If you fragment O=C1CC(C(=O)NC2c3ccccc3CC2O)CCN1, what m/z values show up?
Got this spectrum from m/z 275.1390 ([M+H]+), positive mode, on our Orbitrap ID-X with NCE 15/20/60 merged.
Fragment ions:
55.0180=12 C3H3O+; 55.0544=10 C4H7+; 98.0603=15 C5H8NO+; 105.0702=31 C8H9+;
126.0548=26 C6H8NO2+; 133.0647=38 C9H9O+; 143.0812=100 C6H11N2O2+; 257.1284=17 C15H17N2O2+
